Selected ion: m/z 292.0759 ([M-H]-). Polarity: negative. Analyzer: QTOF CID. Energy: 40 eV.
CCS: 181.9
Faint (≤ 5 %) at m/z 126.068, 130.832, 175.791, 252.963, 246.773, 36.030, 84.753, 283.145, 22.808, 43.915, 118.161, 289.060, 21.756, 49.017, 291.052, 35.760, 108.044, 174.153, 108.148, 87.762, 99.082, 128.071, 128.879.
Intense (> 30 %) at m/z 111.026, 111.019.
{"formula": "C13H15N3O3S", "smiles": "C(C)c1ccc(C(=O)NCCn2cnc(C(=O)O)c2)s1", "name": "1-{2-[(5-ethylthiophen-2-yl)formamido]ethyl}-1H-imidazole-4-carboxylic acid"}
